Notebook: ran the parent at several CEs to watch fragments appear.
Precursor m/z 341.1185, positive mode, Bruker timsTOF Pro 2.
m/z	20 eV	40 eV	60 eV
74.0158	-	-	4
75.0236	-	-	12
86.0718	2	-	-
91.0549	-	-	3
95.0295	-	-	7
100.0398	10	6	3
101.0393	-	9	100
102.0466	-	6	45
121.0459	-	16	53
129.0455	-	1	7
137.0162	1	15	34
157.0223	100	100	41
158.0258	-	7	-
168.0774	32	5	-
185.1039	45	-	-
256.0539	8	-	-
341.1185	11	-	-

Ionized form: [M+H]+
Best-fit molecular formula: C15H18ClFN4O2
Proposed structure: CC(NC(=O)CCc1nc(N(C)C)no1)c1ccc(F)cc1Cl
